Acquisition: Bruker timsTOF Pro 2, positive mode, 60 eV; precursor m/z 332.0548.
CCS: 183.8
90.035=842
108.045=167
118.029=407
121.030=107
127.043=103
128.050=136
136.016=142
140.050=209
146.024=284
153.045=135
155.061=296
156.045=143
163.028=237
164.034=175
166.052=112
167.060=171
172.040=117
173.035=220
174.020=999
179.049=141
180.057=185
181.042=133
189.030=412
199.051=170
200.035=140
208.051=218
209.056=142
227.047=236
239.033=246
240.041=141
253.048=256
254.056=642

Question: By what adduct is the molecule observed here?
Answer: [M+H]+
Question: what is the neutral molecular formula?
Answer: C14H10ClN5O3
Question: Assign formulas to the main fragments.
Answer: 200.035 C11H6NO3+, 199.051 C11H7N2O2+, 189.030 C9H5N2O3+, 174.020 C9H4NO3+, 173.035 C9H5N2O2+
Question: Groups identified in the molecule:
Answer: carboxylic acid; benzene ring; pyrimidine
Question: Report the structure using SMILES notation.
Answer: Cn1nncc1C=C(Cl)c1nc2cc(C(=O)O)ccc2c(=O)[nH]1
